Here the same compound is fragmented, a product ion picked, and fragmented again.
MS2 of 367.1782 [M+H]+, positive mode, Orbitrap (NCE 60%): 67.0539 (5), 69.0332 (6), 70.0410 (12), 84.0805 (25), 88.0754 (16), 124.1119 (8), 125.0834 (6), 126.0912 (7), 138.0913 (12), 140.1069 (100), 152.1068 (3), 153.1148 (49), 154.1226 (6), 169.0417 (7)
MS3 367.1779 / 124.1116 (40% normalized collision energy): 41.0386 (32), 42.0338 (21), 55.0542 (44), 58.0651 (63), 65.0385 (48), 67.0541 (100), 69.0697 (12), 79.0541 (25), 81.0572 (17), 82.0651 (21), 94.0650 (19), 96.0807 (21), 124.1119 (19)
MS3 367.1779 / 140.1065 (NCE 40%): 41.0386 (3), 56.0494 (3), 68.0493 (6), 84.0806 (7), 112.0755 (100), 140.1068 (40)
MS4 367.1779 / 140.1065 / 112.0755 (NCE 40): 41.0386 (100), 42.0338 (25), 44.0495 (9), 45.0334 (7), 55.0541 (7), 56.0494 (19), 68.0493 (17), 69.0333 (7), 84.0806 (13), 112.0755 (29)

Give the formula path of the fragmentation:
C19H28ClN2O3+, minus C11H14ClNO3 gives C8H14N+
C19H28ClN2O3+, minus C11H14ClNO2 gives C8H14NO+, minus C2H4 gives C6H10NO+
Which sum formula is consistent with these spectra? C19H27ClN2O3. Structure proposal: C(=O)(NCC1(N2CCOCC2)CCC1)C(C)(C)Oc1ccc(Cl)cc1.
